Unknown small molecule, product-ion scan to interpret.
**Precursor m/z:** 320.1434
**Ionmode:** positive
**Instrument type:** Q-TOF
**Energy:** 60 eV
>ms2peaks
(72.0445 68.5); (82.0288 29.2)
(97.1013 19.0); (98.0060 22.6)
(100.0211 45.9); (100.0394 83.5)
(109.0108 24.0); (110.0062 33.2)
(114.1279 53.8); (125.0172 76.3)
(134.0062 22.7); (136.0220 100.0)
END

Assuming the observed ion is [M+H]+, M is 320.1434 - 1.0073 = 319.1361 Da.
There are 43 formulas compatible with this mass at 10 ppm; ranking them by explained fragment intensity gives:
C16H21N3O2S +2.1 ppm, 100%
C13H22FN3O3S -1.5 ppm, 96%
C9H18FN9OS +7.0 ppm, 86%
C14H26NO3PS -3.1 ppm, 83%
C13H25N3O2S2 -8.4 ppm, 79%
The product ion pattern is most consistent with C16H21N3O2S (mass error +2.1 ppm, RDBE 8).
Fragments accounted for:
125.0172 C5H5N2S+, loss of C11H17NO2
114.1279 C7H16N+, loss of C9H6N2O2S
97.1013 C7H13+, loss of C9H9N3O2S
82.0288 C4H4NO+, loss of C12H18N2OS
72.0445 C3H6NO+, loss of C13H16N2OS
Interpreted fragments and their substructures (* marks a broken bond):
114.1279 *N1C(C)CCCC1C
97.1013 *C(C)CCCC(*)C
Solution: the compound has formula C16H21N3O2S and SMILES c1cc(-c2noc(CCC(=O)N3C(C)CCCC3C)n2)cs1.
